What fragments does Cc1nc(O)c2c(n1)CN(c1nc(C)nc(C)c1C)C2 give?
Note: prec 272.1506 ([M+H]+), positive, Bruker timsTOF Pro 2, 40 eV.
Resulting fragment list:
(272.1524 : 58) [C14H18N5O+]
(255.1248 : 16) [C14H15N4O+]
(244.1562 : 27) [C13H18N5+]
(227.1293 : 17)
(215.0970 : 21)
(214.0981 : 48)
(203.1299 : 15)
(199.0746 : 31)
(186.1027 : 58)
(162.1035 : 20) [C9H12N3+]
(148.0877 : 100) [C8H10N3+]
(145.0769 : 24) [C9H9N2+]
(138.1038 : 33) [C7H12N3+]
(122.0845 : 15) [C7H10N2+]
(121.0769 : 17) [C7H9N2+]
(107.0609 : 27) [C6H7N2+]
